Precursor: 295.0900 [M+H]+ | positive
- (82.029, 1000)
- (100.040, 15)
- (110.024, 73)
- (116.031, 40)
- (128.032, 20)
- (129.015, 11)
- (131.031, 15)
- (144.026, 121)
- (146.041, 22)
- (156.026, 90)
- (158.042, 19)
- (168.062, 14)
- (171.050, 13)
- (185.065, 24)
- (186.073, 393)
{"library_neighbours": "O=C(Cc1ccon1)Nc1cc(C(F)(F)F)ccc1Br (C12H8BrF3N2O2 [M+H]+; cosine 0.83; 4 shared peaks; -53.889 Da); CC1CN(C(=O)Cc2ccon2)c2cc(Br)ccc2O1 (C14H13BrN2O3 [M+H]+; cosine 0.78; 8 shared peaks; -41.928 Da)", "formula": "C14H12F2N2O3", "smiles": "CC1CN(C(=O)Cc2ccon2)c2cc(F)c(F)cc2O1", "name": "1-(6,7-difluoro-2-methyl-3,4-dihydro-2H-1,4-benzoxazin-4-yl)-2-(1,2-oxazol-3-yl)ethan-1-one", "instrument": "Bruker timsTOF Pro 2", "collision_energy": "40 eV"}
